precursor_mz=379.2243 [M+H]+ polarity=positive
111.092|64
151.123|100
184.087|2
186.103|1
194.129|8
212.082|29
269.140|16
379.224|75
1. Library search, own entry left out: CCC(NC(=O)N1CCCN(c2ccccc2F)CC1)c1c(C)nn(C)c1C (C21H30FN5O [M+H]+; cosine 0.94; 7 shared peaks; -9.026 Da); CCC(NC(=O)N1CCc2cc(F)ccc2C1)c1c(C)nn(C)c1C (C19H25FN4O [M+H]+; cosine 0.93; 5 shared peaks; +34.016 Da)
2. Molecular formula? C21H26N6O
3. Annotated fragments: 269.140 C15H17N4O+, 212.082 C12H10N3O+, 194.129 C10H16N3O+, 151.123 C9H15N2+, 111.092 C6H11N2+
4. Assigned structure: CCC(NC(=O)N1Cc2cnn(-c3ccccc3)c2C1)c1c(C)nn(C)c1C
5. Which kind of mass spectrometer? Bruker timsTOF Pro 2
6. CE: 20 eV
7. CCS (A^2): 204.5
